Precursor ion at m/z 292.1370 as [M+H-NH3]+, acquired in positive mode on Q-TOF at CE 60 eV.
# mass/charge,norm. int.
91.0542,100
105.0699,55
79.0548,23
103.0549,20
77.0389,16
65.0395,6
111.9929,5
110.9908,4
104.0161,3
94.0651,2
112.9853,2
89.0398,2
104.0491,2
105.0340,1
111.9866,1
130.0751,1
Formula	C16H24N2O2S
Smiles	CC(C)(C)C(Cc1ccccc1)NC(=O)CSCC(N)=O
